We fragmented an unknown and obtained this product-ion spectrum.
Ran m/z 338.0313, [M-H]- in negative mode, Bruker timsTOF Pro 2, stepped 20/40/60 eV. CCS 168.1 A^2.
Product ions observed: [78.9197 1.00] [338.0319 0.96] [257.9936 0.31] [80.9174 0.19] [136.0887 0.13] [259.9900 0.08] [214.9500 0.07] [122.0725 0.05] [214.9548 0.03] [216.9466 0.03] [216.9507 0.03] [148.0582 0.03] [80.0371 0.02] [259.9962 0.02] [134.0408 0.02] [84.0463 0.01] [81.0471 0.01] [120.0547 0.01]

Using [M-H]-, the arithmetic 338.0313 + 1.0073 gives 339.0386 Da for M.
Elemental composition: C14H15BrFN3O, +1.0 ppm, RDBE 8.
Peak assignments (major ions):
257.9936 C10H10BrFNO-, loss of C4H4N2
122.0725 C6H8N3-, loss of C8H6BrFO
78.9197 Br-, loss of C14H14FN3O; bromide
Everything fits Fc1ccc(C2CN(Cc3ncc[nH]3)CCO2)cc1Br, a C14H15BrFN3O molecule.
